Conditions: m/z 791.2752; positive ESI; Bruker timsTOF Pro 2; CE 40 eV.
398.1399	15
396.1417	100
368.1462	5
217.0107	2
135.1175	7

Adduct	[2M+H]+
Formula	C18H25N3O3S2
Fragments	368.1462 C17H26N3O2S2+, 135.1175 C10H15+
Smiles	CS(=O)(=O)Nc1nc2c(s1)CN(C(=O)C13CC4CC(CC(C4)C1)C3)CC2
